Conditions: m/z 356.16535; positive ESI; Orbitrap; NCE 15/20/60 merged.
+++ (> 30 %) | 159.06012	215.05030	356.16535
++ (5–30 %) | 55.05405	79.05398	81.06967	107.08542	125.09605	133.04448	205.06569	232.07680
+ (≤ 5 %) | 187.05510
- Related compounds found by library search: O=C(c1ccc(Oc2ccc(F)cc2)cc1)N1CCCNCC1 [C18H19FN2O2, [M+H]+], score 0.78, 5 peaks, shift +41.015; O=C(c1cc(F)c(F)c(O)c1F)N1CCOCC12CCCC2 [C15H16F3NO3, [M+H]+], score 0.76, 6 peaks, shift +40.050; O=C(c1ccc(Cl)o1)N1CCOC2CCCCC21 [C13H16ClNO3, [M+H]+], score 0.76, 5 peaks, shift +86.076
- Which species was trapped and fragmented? [M+H]+
- What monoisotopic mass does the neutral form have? 355.1584
- Formula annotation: C21H22FNO3
- Fragment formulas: 232.07680 C13H11FNO2+, 215.05030 C13H8FO2+, 159.06012 C11H8F+, 125.09605 C8H13O+, 107.08542 C8H11+, 81.06967 C6H9+, 79.05398 C6H7+, 55.05405 C4H7+
- Proposed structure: O=C(NC1CCC12CCOCC2)c1cccc(Oc2ccc(F)cc2)c1
